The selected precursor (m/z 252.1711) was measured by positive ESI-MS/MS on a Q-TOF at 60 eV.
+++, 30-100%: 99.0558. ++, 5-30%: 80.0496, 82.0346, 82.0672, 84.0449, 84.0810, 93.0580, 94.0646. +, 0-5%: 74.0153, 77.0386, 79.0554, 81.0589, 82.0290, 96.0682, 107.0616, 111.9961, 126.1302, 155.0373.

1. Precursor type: [M+H]+
2. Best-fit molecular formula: C13H21N3O2
3. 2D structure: C1CCC1N(C(=O)C1(NC(N)=O)CC1)C1CCC1
